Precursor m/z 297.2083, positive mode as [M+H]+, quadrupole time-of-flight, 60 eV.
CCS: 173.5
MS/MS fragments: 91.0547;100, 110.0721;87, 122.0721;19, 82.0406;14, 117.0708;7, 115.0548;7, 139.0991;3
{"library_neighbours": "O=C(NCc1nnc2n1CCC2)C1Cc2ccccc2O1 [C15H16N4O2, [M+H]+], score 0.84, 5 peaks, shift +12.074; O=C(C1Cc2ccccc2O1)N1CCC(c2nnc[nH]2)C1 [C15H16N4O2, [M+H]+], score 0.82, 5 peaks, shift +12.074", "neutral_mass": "296.2001", "formula": "C18H24N4", "rdbe": "9", "smiles": "c1ccc(C(CC2CCC2)NCc2nnc3n2CCC3)cc1"}
